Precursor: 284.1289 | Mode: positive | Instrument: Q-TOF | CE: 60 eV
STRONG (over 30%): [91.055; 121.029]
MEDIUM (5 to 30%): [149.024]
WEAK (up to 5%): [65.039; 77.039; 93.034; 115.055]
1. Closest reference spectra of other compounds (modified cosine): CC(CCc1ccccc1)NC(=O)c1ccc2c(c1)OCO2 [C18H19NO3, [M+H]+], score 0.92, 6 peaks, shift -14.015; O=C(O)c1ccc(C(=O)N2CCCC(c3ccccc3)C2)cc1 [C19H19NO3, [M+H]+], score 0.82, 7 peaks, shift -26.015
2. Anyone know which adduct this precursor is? [M+H]+
3. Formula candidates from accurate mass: C10H17N7OS (+0.3 ppm), C12H20F3NOS (-0.5 ppm), C17H17NO3 (+2.8 ppm), C15H19F2NS (+3.5 ppm), C12H17F4NO2 (+7.4 ppm); 24 CHNOPSFCl formulas within 10 ppm
4. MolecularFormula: C17H17NO3
5. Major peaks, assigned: 149.024 C8H5O3+; 121.029 C7H5O2+; 115.055 C9H7+; 91.055 C7H7+; 77.039 C6H5+
6. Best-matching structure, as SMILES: O=C(NCCCc1ccccc1)c1ccc2c(c1)OCO2
